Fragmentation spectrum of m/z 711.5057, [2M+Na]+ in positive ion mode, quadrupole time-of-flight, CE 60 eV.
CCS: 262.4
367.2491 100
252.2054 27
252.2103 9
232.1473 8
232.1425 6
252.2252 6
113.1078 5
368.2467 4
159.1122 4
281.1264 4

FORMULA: C20H32N4O
FRAGMENTS: 232.1425 C11H19N3NaO+, 113.1078 C6H13N2+
NAME: 1-cycloheptyl-3-{1-[2-(pyridin-4-yl)ethyl]piperidin-4-yl}urea
SMILES: O=C(NC1CCCCCC1)NC1CCN(CCc2ccncc2)CC1
